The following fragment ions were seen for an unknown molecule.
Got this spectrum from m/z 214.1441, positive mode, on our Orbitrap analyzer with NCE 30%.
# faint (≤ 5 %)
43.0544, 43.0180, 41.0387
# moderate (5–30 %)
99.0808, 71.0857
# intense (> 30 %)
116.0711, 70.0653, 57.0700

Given [M+H]+, one obtains M = 214.1441 - 1.0073 = 213.1368 Da.
Only C11H19NO3 is consistent with the accurate mass at 5 ppm (+1.5 ppm, RDBE 3).
Annotated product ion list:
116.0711 C5H10NO2+, loss of C6H10O
99.0808 C6H11O+, loss of C5H9NO2
71.0857 C5H11+, loss of C6H9NO3
70.0653 C4H8N+, loss of C7H12O3; pyrrolinium (proline/pyrrolidine immonium)
57.0700 C4H9+, loss of C7H11NO3; butyl cation
Bond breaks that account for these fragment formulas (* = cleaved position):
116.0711 *N1CCCC1C(=O)O
99.0808 *C(=O)CC(C)(C)C
71.0857 *CC(C)(C)C
70.0653 *C1CCCN1*
Compound: 1-(3,3-dimethylbutanoyl)pyrrolidine-2-carboxylic acid. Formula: C11H19NO3. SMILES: CC(C)(C)CC(=O)N1CCCC1C(=O)O.
